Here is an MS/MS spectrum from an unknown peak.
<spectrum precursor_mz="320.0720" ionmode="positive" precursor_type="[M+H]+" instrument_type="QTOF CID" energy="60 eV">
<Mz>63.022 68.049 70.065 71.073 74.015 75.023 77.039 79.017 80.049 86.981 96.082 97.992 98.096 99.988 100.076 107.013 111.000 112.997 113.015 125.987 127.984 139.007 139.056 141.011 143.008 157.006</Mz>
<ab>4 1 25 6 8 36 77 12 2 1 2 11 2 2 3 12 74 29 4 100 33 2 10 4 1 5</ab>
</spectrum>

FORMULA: C13H18ClNO4S
SMILES: COc1cc(S(=O)(=O)N2CC(C)OC(C)C2)ccc1Cl
NAME: 4-(4-chloro-3-methoxybenzenesulfonyl)-2,6-dimethylmorpholine
